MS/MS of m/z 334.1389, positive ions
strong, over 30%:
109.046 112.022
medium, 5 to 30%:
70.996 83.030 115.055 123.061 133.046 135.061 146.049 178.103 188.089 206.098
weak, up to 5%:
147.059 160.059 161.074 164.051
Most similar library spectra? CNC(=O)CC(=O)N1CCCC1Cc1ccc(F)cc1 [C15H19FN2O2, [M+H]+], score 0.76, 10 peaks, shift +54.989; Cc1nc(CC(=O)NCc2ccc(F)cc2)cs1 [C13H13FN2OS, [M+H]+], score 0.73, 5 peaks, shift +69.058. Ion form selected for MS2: [M+H]+. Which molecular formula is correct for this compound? C17H20FN3OS. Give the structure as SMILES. Cc1nc(CNC(=O)N2CCCC2Cc2cccc(F)c2)cs1. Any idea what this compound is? 2-[(3-fluorophenyl)methyl]-N-[(2-methyl-1,3-thiazol-4-yl)methyl]pyrrolidine-1-carboxamide. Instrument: Bruker timsTOF Pro 2. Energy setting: 60 eV. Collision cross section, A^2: 169.7.
